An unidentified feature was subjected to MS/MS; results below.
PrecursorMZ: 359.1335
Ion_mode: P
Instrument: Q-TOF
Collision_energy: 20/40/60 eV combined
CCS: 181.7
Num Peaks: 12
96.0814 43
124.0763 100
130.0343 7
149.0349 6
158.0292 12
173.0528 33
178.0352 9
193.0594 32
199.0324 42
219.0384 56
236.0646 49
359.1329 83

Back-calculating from [M+H]+, 359.1335 - 1.0073 yields a neutral mass of 358.1262 Da.
Mass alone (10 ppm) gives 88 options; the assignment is C15H17F3N4O3, error +2.6 ppm, RDBE 8.
Fragment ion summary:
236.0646 C8H9F3N3O2+, loss of C7H9NO
219.0384 C8H6F3N2O2+, loss of C7H12N2O
193.0594 C7H8F3N2O+, loss of C8H10N2O2
178.0352 C6H5F3N2O+, loss of C9H13N2O2
96.0814 C6H10N+, loss of C9H8F3N3O3
Substructure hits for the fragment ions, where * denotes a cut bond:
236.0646 *NC(=O)Nc1cnc(C(F)(F)F)cc1OC
219.0384 *C(=O)Nc1cnc(C(F)(F)F)cc1OC
193.0594 *Nc1cnc(C(F)(F)F)cc1OC
178.0352 *Nc1cnc(C(F)(F)F)cc1O*
Compound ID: 3-(1-cyclopropyl-5-oxopyrrolidin-3-yl)-1-[4-methoxy-6-(trifluoromethyl)pyridin-3-yl]urea; molecular formula C15H17F3N4O3; SMILES COc1cc(C(F)(F)F)ncc1NC(=O)NC1CC(=O)N(C2CC2)C1
